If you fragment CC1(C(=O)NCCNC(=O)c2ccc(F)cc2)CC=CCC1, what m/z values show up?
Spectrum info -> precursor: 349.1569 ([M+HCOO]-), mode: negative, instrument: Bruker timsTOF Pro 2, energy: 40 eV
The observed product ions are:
MAJOR (> 30 %) at m/z 138.036 [C7H5FNO-], 303.152 [C17H20FN2O2-].
MODERATE (5–30 %) at m/z 304.162.
MINOR (≤ 5 %) at m/z 95.028.
